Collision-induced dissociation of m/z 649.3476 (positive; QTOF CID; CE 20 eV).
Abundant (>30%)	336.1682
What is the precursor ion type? [2M+Na]+. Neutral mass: 313.1790. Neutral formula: C18H23N3O2.
